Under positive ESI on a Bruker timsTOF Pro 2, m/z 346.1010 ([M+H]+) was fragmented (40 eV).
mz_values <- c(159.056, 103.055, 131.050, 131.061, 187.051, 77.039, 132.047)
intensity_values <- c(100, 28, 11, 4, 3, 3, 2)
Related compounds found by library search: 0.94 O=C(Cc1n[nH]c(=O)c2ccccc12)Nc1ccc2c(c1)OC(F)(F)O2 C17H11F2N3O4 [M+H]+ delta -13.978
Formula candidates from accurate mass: C17H13F2N3O3 (+3.6 ppm), C13H12FN9S (+4.9 ppm), C12H11F4N7O (-6.9 ppm), C11H18ClF2N3O5 (+9.9 ppm); 84 CHNOPSFCl formulas within 10 ppm
From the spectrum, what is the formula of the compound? C17H13F2N3O3
What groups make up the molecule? amide; benzene ring
Proposed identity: N-[2-(difluoromethoxy)phenyl]-2-(4-oxo-3,4-dihydrophthalazin-1-yl)acetamide
Top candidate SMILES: O=C(Cc1n[nH]c(=O)c2ccccc12)Nc1ccccc1OC(F)F
